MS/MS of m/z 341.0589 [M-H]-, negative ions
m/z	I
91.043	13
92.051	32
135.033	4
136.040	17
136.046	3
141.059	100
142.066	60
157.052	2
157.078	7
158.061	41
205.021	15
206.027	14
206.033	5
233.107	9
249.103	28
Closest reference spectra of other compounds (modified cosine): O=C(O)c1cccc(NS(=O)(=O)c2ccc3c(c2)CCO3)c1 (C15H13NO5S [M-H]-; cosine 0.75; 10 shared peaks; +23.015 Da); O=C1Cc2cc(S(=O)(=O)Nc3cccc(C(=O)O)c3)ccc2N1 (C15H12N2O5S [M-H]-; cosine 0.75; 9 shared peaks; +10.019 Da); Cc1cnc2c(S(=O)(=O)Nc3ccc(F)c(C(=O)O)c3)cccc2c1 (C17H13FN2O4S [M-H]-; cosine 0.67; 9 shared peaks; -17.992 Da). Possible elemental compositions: C10H17ClFN4O4P (+0.5 ppm), C13H7F5N6 (+2.8 ppm), C17H14N2O4S (-3.7 ppm), C15H19O5PS (-8.5 ppm); 115 CHNOPSFCl formulas within 10 ppm. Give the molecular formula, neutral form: C17H14N2O4S. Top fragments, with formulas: 206.027 C10H8NO2S-; 205.021 C10H7NO2S-; 142.066 C10H8N-; 136.040 C7H6NO2-; 135.033 C7H5NO2-; 92.051 C6H6N-; 91.043 C6H5N-. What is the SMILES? Cc1cc(S(=O)(=O)Nc2cccc(C(=O)O)c2)c2ncccc2c1. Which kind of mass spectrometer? Bruker timsTOF Pro 2. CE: 40 eV. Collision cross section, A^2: 176.1.
